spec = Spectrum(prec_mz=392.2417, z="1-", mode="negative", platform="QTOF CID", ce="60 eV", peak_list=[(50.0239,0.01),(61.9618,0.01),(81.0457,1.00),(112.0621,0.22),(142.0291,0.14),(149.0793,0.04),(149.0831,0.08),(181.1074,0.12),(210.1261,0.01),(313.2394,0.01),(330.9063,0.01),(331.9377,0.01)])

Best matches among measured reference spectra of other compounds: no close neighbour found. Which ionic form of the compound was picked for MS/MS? [M+HCOO]-. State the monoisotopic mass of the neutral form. 347.2434. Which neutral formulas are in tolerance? C17H29N7O (+0.4 ppm), C19H35F2NS (-6.7 ppm), C14H33N7OS (-9.3 ppm); 14 CHNOPSFCl formulas within 10 ppm. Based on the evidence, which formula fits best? C17H29N7O. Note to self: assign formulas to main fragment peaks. 112.0621 C3H6N5-, 81.0457 C4H5N2-. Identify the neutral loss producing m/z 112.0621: C15H24N2O3. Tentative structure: CC(NC(=O)NC1CCN(CC2CCCC2)C1)c1nnnn1C1CC1. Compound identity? 3-[1-(cyclopentylmethyl)pyrrolidin-3-yl]-1-[1-(1-cyclopropyl-1H-1,2,3,4-tetrazol-5-yl)ethyl]urea.
